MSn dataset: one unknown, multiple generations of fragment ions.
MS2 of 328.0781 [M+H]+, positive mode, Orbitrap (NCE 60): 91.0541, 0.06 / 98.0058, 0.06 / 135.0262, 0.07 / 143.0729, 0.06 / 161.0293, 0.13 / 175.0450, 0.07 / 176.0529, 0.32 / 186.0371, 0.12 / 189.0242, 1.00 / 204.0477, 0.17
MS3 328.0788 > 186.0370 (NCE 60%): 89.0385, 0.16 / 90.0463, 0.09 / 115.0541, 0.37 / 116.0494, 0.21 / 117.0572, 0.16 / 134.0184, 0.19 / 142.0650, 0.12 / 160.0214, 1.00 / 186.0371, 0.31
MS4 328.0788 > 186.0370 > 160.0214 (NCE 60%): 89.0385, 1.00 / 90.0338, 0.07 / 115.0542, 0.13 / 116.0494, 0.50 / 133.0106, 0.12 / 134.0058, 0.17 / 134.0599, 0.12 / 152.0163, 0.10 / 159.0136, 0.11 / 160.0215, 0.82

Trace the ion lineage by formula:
C13H18N3O3S2+ -(C2H10N2O3S)-> C11H8NS+ -(C2H2)-> C9H6NS+
Formula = C13H17N3O3S2
Smiles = Cc1ccc(C)n1-c1sccc1C(=O)NCCS(N)(=O)=O
